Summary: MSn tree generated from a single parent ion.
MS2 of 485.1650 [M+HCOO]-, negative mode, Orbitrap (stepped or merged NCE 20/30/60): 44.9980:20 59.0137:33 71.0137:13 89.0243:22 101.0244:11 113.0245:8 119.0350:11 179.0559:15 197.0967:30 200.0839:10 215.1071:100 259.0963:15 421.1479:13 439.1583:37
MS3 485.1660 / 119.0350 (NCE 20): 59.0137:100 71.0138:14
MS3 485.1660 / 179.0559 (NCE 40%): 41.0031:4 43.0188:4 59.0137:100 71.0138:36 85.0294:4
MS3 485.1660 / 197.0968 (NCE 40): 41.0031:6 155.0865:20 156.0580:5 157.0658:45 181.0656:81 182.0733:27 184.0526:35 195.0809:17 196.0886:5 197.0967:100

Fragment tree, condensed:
C22H29O12-, minus C18H22O8 gives C4H7O4-
C22H29O12-, minus C16H18O6 gives C6H11O6-
C22H29O12-, minus C8H16O11 gives C14H13O-
Question: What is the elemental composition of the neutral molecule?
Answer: C21H28O10
Question: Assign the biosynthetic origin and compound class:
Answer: Terpenoids > Sesquiterpenoids > Guaiane sesquiterpenoids
Question: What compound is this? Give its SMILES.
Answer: CC1=C2C(=O)C=C(COC3OC(CO)C(O)C(O)C3O)C2C2OC(=O)C(C)C2C(O)C1
Question: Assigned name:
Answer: Cichorioside B
Question: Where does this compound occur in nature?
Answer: Cichorium intybus, Cichorium endivia, Mulgedium pulchellum, Lactuca tatarica and others
